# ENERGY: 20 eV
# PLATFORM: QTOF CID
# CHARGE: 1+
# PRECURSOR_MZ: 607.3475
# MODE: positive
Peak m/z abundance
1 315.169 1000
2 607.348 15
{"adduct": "[2M+Na]+", "neutral_mass": "292.1787", "formula": "C16H24N2O3"}
